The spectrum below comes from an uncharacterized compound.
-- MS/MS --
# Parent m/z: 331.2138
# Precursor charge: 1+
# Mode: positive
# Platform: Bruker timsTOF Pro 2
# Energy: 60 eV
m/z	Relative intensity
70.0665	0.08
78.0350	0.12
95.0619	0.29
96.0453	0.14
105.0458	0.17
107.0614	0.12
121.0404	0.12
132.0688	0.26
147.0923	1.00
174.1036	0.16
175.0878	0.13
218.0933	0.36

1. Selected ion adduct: [M+H]+
2. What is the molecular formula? C18H26N4O2
3. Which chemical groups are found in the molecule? lactam, urea, pyridine
4. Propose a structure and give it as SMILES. CC1CCCC(NC(=O)NC2CCCN(c3cccnc3)C2=O)C1
